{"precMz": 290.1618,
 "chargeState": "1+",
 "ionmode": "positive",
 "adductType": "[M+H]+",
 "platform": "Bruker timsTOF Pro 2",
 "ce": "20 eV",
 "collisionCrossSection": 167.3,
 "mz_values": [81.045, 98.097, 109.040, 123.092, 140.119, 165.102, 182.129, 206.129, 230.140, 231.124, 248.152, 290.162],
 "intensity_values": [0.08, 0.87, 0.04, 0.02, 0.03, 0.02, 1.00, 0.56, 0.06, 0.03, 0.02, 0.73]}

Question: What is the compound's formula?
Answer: C14H19N5O2
Question: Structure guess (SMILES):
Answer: Cc1nc(C2CCCCCN2C(=O)Cc2ccn[nH]2)no1
